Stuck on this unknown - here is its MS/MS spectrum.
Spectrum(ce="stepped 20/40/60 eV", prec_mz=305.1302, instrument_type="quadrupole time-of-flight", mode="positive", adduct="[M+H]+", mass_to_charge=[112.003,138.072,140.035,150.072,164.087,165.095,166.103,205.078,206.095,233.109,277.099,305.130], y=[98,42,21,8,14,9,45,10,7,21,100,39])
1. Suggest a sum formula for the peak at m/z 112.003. C4H2NO3+
2. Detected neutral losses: C2H4 (ethylene) to 277.099
3. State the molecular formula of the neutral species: C16H17FN2O3
4. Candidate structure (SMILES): CCOc1nc(C(=O)N2CCCc3ccc(F)c(C)c32)co1
